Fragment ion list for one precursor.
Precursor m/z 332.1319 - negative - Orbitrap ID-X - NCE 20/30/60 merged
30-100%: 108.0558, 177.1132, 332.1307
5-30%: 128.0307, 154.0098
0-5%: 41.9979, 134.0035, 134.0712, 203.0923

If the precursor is [M-H]-, then M = 332.1319 + 1.0073 = 333.1392 Da.
At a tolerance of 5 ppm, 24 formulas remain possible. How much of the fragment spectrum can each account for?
C10H19N7O6 -1.5 ppm, 96%
C11H20FN7O2S +2.6 ppm, 83%
C16H17F2N5O -2.8 ppm, 100%
Result: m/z 134.0035 explained (C7HFNO-, C16H17F2N5O); not explained (C10H19N7O6).
The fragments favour C16H17F2N5O (-2.8 ppm; RDBE 10).
Formulas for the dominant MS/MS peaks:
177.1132 C9H13N4-, loss of C7H3F2NO
128.0307 C6H4F2N-, loss of C10H12N4O
108.0558 C5H6N3-, loss of C11H10F2N2O
Cleavage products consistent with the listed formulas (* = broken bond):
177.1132 *N1CCN(c2ccc(C)nn2)CC1
128.0307 *Nc1cc(F)cc(F)c1
108.0558 *N(*)c1ccc(C)nn1
Compound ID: N-(3,5-difluorophenyl)-4-(6-methylpyridazin-3-yl)piperazine-1-carboxamide; molecular formula C16H17F2N5O; SMILES Cc1ccc(N2CCN(C(=O)Nc3cc(F)cc(F)c3)CC2)nn1
